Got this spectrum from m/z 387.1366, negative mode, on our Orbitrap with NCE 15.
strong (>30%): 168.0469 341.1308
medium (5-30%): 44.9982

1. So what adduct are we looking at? [M+HCOO]-
2. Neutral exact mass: 342.1380
3. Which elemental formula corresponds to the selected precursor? C20H20FN2O5-
4. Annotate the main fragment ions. 341.1308 C19H18FN2O3-; 168.0469 C8H7FNO2-
5. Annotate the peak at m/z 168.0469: C8H7FNO2-
6. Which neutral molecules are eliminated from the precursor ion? CH2O2 (formic acid from the adduct) to 341.1308
7. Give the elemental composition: C19H19FN2O3
8. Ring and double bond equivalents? 11
9. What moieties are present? amide, lactam, benzene ring, aryl fluoride
10. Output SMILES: O=C(COc1ccc(F)cc1)NC1CCC(=O)NC1c1ccccc1
